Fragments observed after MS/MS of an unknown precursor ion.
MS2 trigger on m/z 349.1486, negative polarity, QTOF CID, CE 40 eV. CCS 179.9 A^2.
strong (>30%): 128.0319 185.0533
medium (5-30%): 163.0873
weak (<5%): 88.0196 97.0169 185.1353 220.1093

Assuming [M-H]-, subtracting the adduct gives 349.1486 + 1.0073 = 350.1559 Da for the neutral.
Elemental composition C17H20F2N4O2 (+1.3 ppm, RDBE 9), picked from 61 formulas within 10 ppm.
The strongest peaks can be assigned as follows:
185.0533 C8H7F2N2O-, loss of C9H12N2O
163.0873 C9H11N2O-, loss of C8H8F2N2O
128.0319 C6H4F2N-, loss of C11H15N3O2
Product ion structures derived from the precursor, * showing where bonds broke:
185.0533 *NCC(=O)Nc1ccc(F)c(F)c1
163.0873 *C(=O)CCc1c(C)nn(C)c1C
128.0319 *Nc1ccc(F)c(F)c1
So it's Fc1cc(NC(=O)CNC(=O)CCc2c(C)nn(C)c2C)ccc1F, which fits C17H20F2N4O2.
